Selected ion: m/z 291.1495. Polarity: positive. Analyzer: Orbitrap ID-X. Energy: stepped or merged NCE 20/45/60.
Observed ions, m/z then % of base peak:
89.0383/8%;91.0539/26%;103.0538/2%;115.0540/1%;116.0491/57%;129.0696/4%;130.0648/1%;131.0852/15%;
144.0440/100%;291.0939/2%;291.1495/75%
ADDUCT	[M+H]+
NEUTRAL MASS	290.1419
PRECURSOR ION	C19H19N2O+
FRAGMENTS	144.0440 C9H6NO+, 131.0852 C10H11+, 116.0491 C8H6N+, 91.0539 C7H7+, 89.0383 C7H5+
DIAGNOSTIC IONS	91.0539 = benzyl/tropylium
FORMULA	C19H18N2O
RDBE	12
GROUPS	amide; nitrile; benzene ring; pyrrolidine
SMILES	Cc1c(C#N)cccc1C(=O)N1CCC(c2ccccc2)C1
